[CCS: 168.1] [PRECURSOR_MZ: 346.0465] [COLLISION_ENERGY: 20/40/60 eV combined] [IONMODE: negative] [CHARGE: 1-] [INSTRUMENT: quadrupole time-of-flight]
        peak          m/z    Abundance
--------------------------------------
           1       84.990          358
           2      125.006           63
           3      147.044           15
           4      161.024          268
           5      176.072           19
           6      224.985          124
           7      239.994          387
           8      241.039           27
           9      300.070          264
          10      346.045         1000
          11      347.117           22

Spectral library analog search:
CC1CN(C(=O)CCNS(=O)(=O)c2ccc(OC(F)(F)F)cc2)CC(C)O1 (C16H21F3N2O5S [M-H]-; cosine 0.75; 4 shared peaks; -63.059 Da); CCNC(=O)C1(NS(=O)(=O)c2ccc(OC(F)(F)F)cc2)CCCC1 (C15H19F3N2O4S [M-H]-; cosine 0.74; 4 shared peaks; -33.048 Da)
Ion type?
[M-H]-
Neutral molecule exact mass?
347.0551
Composition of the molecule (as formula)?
C13H12F3N3O3S
Ion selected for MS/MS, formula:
C13H11F3N3O3S-
Which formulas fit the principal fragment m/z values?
239.994 C7H5F3NO3S-; 224.985 C7H4F3O3S-; 125.006 C6H5OS-; 84.990 CF3O-
Predicted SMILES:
O=S(=O)(c1ccc(OC(F)(F)F)cc1)N1CC(c2cc[nH]n2)C1
